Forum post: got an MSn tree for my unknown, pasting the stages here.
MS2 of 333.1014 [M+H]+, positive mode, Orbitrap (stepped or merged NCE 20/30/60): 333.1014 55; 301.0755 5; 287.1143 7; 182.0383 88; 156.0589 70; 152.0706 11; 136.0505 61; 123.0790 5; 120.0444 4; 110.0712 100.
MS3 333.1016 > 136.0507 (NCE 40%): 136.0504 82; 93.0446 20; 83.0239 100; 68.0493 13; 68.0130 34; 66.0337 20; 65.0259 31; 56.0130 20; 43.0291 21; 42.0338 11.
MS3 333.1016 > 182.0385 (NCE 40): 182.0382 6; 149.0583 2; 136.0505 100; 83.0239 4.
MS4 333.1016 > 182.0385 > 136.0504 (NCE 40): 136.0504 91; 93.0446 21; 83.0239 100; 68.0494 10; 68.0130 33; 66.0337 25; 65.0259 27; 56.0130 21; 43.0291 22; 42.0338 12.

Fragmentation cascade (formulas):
C15H17N4O3S+ -(C9H11NO2S)-> C6H6N3O+
C15H17N4O3S+ -(C8H9NO2)-> C7H8N3OS+ -(CH2S)-> C6H6N3O+
Which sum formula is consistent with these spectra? C15H16N4O3S
Top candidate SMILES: COC(=O)c1ccc(NC(=O)Nc2c3c(nn2C)CSC3)cc1
